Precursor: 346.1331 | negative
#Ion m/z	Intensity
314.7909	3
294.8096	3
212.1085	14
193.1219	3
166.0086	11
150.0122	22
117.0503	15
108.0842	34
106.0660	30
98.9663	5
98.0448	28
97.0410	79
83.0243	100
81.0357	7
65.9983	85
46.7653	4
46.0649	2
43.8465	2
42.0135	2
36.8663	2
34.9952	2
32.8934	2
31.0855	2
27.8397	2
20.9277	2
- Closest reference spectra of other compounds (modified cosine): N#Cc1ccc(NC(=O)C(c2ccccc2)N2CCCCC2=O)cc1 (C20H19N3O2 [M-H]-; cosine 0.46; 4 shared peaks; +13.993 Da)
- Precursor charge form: [M-H]-
- Assigned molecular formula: C18H22ClN3O2
- Give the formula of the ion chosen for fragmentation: C18H21ClN3O2-
- what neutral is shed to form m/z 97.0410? C14H16ClNO
- Deduced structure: Cc1nnc(CC(=O)NC(c2cccc(Cl)c2)C2CCCCC2)o1
- Instrument: Bruker timsTOF Pro 2
- Collision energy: 60 eV
- Collision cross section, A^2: 193.0
